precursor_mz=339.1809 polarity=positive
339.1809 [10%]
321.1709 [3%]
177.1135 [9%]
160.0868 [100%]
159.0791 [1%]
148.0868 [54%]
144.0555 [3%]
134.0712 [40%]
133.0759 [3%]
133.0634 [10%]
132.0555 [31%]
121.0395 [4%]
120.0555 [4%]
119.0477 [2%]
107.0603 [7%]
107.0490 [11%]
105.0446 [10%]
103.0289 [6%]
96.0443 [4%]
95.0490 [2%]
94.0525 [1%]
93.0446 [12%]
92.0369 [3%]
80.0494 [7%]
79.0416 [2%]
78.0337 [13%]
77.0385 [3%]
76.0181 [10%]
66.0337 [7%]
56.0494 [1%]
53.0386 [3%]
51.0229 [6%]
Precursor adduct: [M+H]+. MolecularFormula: C19H22N4O2. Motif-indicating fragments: 107.0490 = hydroxybenzyl, 77.0385 = phenyl. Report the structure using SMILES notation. CCOc1ccc(CC(=O)NCCc2nc3cccnc3n2C)cc1. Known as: 2-(4-ETHOXYPHENYL)-N-(2-{3-METHYL-3H-IMIDAZO[4,5-B]PYRIDIN-2-YL}ETHYL)ACETAMIDE. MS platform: Orbitrap ID-X, MSn scans merged into one pseudo-MS2. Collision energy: merged NCE 20/30/40/60.
